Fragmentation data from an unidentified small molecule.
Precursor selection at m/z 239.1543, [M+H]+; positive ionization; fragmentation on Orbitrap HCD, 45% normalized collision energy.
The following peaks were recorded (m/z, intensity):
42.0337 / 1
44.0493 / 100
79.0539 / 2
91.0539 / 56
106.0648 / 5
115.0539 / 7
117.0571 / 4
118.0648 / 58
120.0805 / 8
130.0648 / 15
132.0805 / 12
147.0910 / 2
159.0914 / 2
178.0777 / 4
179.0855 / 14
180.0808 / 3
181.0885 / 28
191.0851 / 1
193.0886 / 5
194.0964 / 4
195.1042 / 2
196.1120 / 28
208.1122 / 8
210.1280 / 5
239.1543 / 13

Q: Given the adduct [M+H]+, what is the neutral mass? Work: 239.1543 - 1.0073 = 238.1470 Da.
The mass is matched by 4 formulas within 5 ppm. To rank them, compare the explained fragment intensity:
C16H18N2 +0.1 ppm, 100%
C6H16F2N8 +1.8 ppm, 99%
C13H19FN2O -4.7 ppm, 70%
Consensus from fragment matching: C16H18N2 (+0.1 ppm error, RDBE 9).
Peak-by-peak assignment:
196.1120 C14H14N+, loss of C2H5N
181.0885 C13H11N+, loss of C3H8N
179.0855 C14H11+, loss of C2H8N2
130.0648 C9H8N+, loss of C7H11N
118.0648 C8H8N+, loss of C8H11N
91.0539 C7H7+, loss of C9H12N2; benzyl/tropylium
44.0493 C2H6N+, loss of C14H13N
Identify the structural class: Organoheterocyclic compounds > Tetrahydroisoquinolines > 4-phenyltetrahydroisoquinolines
Thus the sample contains Nomifensine (C16H18N2), drawn as CN1Cc2c(N)cccc2C(c2ccccc2)C1.
